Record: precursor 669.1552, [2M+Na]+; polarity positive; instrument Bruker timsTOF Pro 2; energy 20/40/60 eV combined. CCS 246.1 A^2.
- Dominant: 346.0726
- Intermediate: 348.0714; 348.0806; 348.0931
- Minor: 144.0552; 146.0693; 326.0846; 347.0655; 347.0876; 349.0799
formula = C15H15ClFN3O2
smiles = CC(Oc1ccc(F)cc1Cl)C(=O)N1CCc2[nH]ncc2C1
name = 2-(2-chloro-4-fluorophenoxy)-1-{1H,4H,5H,6H,7H-pyrazolo[4,3-c]pyridin-5-yl}propan-1-one
